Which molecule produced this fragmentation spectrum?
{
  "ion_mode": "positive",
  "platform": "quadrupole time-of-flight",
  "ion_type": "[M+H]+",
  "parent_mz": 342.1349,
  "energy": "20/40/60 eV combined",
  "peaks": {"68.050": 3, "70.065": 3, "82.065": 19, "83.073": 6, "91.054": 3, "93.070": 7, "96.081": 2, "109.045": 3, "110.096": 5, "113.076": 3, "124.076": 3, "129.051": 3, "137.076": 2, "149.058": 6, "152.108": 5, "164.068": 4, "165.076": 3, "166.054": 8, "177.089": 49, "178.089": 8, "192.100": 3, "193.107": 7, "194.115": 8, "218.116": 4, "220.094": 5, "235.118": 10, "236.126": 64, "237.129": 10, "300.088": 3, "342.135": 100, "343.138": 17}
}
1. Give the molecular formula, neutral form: C14H22F3NO3S
2. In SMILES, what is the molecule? CC(C)S(=O)(=O)CC(=O)N1C2CCC1CC(CC(F)(F)F)C2
3. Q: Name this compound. 2-(propane-2-sulfonyl)-1-[3-(2,2,2-trifluoroethyl)-8-azabicyclo[3.2.1]octan-8-yl]ethan-1-one
